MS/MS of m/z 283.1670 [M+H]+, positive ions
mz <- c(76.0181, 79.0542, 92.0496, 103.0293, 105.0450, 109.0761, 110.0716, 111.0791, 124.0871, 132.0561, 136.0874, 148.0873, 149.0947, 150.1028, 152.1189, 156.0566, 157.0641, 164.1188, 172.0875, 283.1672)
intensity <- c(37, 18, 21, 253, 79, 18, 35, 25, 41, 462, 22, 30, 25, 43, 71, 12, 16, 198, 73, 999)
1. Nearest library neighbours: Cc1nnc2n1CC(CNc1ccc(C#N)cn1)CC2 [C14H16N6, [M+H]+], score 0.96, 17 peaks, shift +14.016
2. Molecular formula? C15H18N6
3. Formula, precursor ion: C15H19N6+
4. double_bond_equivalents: 10
5. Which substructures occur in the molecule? nitrile; pyridine
6. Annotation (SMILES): c1(CC)nnc2n1CC(CNc1ccc(C#N)cn1)CC2
7. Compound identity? 6-[({3-ethyl-5H,6H,7H,8H-[1,2,4]triazolo[4,3-a]pyridin-6-yl}methyl)amino]pyridine-3-carbonitrile
8. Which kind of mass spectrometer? Bruker timsTOF Pro 2
9. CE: 20/40/60 eV combined
10. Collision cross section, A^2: 168.2
